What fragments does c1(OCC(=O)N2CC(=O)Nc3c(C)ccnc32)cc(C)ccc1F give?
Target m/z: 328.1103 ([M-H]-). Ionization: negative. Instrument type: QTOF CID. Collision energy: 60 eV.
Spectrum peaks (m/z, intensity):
105.0351 -> I=10; 125.0418 -> I=100; 132.0572 -> I=54; 145.0410 -> I=5; 145.0648 -> I=7; 146.0490 -> I=18; 146.0731 -> I=11; 148.0514 -> I=6; 160.0514 -> I=22; 174.0651 -> I=3; 202.0620 -> I=10
Collision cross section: 175.1
